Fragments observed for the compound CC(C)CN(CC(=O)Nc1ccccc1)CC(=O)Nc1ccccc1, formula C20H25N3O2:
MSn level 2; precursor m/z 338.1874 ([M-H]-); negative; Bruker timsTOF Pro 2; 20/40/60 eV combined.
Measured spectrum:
data <- data.frame(mz = c(92.0508, 126.0931, 134.0608, 161.0711, 203.1192, 217.1353, 245.1300, 338.1880),
  intensity = c(100, 5, 2, 3, 18, 12, 41, 53),
  annotation = c("C6H6N-", "C7H12NO-", "C8H8NO-", "C9H9N2O-", "C12H15N2O-", "C13H17N2O-", "C14H17N2O2-", "C20H24N3O2-"))
CCS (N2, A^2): 186.5
